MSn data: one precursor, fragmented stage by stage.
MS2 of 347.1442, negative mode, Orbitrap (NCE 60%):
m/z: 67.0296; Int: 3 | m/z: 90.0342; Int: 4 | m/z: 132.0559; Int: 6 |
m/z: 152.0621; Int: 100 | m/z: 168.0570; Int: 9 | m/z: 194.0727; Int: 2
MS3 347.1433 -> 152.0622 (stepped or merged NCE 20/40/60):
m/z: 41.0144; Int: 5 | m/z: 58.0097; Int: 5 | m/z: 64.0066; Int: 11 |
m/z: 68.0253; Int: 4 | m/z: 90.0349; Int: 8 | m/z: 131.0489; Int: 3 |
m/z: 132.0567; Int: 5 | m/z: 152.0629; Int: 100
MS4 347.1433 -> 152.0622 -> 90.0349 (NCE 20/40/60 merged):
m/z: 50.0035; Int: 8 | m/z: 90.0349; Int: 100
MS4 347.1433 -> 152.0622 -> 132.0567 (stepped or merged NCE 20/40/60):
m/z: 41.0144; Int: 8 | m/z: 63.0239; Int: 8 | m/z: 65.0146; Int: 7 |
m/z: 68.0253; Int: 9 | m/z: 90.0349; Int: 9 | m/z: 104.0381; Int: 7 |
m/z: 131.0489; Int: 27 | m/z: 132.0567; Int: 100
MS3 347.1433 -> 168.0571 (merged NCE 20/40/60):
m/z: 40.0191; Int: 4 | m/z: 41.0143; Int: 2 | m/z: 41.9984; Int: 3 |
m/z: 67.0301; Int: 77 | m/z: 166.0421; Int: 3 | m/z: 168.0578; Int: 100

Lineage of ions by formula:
C16H17F2N6O- -(C9H10FN3O)-> C7H7FN3- -(FH)-> C7H6N3-
- What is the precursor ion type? [M-H]-
- Determine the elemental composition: C16H18F2N6O
- 2D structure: Cc1nc(N2CCN(c3ncnc(C4CC4)c3F)CC2)[nH]c(=O)c1F
- What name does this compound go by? 2-[4-(6-cyclopropyl-5-fluoropyrimidin-4-yl)piperazin-1-yl]-5-fluoro-6-methyl-3,4-dihydropyrimidin-4-one
